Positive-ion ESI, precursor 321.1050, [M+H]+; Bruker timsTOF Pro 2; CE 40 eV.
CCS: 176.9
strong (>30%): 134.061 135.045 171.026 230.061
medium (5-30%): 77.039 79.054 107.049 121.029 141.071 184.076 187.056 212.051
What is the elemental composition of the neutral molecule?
C16H14F2N2O3
What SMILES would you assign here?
NC(=O)c1cccc(CNC(=O)c2cccc(OC(F)F)c2)c1
